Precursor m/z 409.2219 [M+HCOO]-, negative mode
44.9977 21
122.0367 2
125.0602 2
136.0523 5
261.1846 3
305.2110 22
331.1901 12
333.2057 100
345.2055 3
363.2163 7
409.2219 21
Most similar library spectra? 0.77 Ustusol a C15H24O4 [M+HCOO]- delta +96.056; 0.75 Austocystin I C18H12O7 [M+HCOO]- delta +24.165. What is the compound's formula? C21H32O5. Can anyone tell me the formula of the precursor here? C22H33O7-. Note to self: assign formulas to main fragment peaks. 333.2057 C20H29O4-, 331.1901 C20H27O4-, 305.2110 C19H29O3-. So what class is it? Lipids and lipid-like molecules > Steroids and steroid derivatives > Hydroxysteroids. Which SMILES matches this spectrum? CC12CCC(O)CC1CCC1C2C(=O)CC2(C)C1CCC2(O)C(=O)CO. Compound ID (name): Tetrahydrocortisone. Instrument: Orbitrap ID-X. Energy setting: NCE 20/30/60 merged.
